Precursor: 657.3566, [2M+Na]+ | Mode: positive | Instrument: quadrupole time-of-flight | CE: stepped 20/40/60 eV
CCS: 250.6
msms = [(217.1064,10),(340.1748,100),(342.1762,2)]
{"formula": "C16H23N5O2", "smiles": "CC(=O)Nc1ccn(C2CCN(C(=O)NC3C=CCCC3)C2)n1"}
